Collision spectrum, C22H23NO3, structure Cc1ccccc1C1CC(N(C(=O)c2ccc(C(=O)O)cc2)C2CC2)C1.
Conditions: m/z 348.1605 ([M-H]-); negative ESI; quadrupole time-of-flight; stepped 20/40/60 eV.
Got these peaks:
348.160 (Intensität 100.0) C22H22NO3-; 304.171 (Intensität 23.6) C21H22NO-; 264.138 (Intensität 3.5) C18H18NO-; 221.100 (Intensität 4.9); 160.076 (Intensität 50.7) C10H10NO-; 146.060 (Intensität 4.3) C9H8NO-; 133.066 (Intensität 16.6); 77.041 (Intensität 3.8) C6H5-
